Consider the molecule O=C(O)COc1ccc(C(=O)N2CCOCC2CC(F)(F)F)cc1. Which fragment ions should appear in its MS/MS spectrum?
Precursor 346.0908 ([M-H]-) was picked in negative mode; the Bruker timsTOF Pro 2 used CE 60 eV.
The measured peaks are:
92.027 17 C6H4O-
93.035 100 C6H5O-
118.030 64 C7H4NO-
131.038 5 C8H5NO-
132.046 81 C8H6NO-
162.056 29 C9H8NO2-
174.055 5 C10H8NO2-
CCS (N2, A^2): 184.7
